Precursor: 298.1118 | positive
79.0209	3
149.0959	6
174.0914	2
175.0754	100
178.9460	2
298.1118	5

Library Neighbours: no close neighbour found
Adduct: [M+H]+
Candidate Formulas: C14H17ClFN3O (+0.4 ppm), C10H18F2N3O3P (-2.9 ppm), C11H18ClF2N3O2 (-3.5 ppm), C14H19NO4S (+3.5 ppm); 16 CHNOPSFCl formulas within 5 ppm
Formula: C14H19NO4S
Fragments: 175.0754 C11H11O2+, 149.0959 C10H13O+, 79.0209 C2H7OS+
Smiles: CC(C)S(=O)(=O)NC(=O)c1ccc2c(c1)C(C)(C)CO2
Instrument: Orbitrap ID-X
Collision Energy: NCE 20
